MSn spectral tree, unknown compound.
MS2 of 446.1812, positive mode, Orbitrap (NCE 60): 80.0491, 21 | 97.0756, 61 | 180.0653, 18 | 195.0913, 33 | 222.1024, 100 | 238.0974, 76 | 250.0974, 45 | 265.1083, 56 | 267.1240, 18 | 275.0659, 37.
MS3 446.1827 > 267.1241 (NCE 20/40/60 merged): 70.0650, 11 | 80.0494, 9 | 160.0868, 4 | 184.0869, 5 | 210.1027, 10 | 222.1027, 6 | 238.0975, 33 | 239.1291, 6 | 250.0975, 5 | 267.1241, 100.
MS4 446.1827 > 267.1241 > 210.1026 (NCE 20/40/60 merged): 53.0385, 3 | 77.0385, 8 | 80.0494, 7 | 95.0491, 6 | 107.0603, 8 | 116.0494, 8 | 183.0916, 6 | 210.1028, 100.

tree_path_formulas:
C24H24N5O4+ -(C9H9NO3)-> C15H15N4O+ -(C2H3NO)-> C13H12N3+
Ion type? [M+H]+. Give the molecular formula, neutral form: C24H23N5O4. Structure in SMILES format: COc1cc(NC(=O)N2CCc3c(nc4cc(-c5ccccc5)[nH]n4c3=O)C2)cc(OC)c1.
